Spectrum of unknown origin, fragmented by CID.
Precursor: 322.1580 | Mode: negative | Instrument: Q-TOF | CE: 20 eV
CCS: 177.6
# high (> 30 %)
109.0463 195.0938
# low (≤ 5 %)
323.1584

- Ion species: [M-H]-
- exact_mass_neutral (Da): 323.1645
- Determine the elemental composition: C16H22FN3O3
- SMILES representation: O=C(Cc1ccc(F)cc1)NCCNC(=O)NCC1CCCO1
- Name: 2-(4-fluorophenyl)-N-[2-({[(oxolan-2-yl)methyl]carbamoyl}amino)ethyl]acetamide
